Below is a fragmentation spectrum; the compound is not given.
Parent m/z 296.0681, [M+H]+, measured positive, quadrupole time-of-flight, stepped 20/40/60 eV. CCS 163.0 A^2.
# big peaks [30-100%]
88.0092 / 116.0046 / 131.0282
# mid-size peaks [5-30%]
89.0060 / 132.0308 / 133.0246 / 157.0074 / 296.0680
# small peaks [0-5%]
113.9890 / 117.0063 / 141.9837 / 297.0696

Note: [M+H]+ assumed; M = 296.0681 - 1.0073 = 295.0608 Da.
49 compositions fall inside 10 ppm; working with C10H12F3N3O2S (+2.0 ppm; RDBE 5).
Given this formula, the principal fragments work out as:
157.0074 C5H5N2O2S+, loss of C5H8F3N
141.9837 C4H2N2O2S+, loss of C6H11F3N
88.0092 C2H4N2S+, loss of C8H9F3NO2
Substructures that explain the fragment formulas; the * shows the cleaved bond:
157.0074 *C(=O)Nc1ncc(OC)s1
141.9837 *Oc1cnc(NC(*)=O)s1
The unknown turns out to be rac-1-(5-methoxy-1,3-thiazol-2-yl)-3-{[(1R,2R)-2-(trifluoromethyl)cyclopropyl]methyl}urea; its formula is C10H12F3N3O2S and its SMILES is COc1cnc(NC(=O)NCC2CC2C(F)(F)F)s1.
Any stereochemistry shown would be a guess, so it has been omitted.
